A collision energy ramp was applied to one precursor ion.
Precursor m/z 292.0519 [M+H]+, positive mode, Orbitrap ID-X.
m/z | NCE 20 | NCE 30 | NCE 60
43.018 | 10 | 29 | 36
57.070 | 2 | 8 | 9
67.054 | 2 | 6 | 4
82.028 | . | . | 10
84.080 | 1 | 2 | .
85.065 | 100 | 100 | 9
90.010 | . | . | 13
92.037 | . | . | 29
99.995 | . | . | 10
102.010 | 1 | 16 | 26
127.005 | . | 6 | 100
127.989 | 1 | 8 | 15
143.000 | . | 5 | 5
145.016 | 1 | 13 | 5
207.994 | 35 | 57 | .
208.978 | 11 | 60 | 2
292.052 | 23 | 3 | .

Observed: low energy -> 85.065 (C5H9O+) base peak; high energy -> 127.005 (C5H4ClN2+) base peak.
Q: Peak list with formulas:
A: 207.994 C5H7ClN3O2S+; 127.005 C5H4ClN2+; 92.037 C5H4N2+; 85.065 C5H9O+; 82.028 C4H4NO+; 43.018 C2H3O+
Q: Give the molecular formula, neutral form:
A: C10H14ClN3O3S
Q: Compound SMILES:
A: CC1(NS(=O)(=O)c2cc(Cl)cnc2N)CCOC1
